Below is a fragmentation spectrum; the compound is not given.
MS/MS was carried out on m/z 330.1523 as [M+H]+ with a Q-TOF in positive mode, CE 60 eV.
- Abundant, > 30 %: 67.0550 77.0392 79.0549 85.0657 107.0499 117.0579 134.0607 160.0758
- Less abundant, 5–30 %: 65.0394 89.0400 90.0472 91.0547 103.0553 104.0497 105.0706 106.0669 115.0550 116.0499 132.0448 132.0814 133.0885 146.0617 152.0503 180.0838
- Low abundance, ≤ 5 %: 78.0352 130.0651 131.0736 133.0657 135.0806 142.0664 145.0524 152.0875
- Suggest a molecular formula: C16H21F2NO4
- Structure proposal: Cc1cccc(OC(F)F)c1NC(=O)C(C)OCC1CCCO1
